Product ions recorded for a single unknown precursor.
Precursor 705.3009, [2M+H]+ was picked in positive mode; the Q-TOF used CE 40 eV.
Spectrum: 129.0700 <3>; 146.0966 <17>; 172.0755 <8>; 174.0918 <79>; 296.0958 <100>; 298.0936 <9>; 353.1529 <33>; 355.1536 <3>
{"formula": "C17H24N2O4S", "smiles": "C1(N(Cc2ccc(C(=O)NC3CC3)cc2)S(=O)(=O)CCOC)CC1"}
